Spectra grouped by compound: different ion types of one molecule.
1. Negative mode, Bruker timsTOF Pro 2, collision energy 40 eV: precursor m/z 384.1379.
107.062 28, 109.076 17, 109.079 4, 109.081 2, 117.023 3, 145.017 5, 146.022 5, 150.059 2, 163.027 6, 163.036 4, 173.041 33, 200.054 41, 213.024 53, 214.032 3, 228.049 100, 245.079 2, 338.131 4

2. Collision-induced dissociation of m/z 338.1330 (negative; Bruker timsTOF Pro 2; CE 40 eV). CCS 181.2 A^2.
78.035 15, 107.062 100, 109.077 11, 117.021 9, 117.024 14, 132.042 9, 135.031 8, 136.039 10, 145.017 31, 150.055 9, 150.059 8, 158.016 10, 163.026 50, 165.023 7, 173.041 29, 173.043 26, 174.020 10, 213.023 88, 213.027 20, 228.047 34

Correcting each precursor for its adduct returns 339.1397 from 384.1379 as [M+HCOO]-, 339.1403 from 338.1330 as [M-H]-.
Elemental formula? C16H19F2N3O3
Assign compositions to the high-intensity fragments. from the [M+HCOO]- precursor, 228.049 C10H8F2NO3-, 213.024 C9H5F2NO3-, 200.054 C9H8F2NO2-, 109.076 C6H9N2-, 107.062 C6H7N2-
SMILES: COc1cc(CNC(=O)N2CCC(C#N)CC2)ccc1OC(F)F
